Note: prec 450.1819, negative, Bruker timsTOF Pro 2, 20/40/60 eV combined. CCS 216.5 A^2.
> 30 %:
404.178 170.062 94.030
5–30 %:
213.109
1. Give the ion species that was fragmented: [M+HCOO]-
2. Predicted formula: C24H24FN3O2
3. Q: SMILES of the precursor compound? O=C(NC1CCN(Cc2ccccc2F)CC1)c1cccc(Oc2ccncc2)c1
4. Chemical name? N-{1-[(2-fluorophenyl)methyl]piperidin-4-yl}-3-(pyridin-4-yloxy)benzamide
